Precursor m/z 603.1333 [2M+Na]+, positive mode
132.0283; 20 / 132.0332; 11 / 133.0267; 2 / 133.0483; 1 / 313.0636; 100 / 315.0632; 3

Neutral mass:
290.0725
Give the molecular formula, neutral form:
C14H14N2O3S
Q: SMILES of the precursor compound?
O=S(=O)(Nc1cccnc1O)c1ccc2c(c1)CCC2
Instrument:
Bruker timsTOF Pro 2
Which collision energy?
stepped 20/40/60 eV
CCS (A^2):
242.5
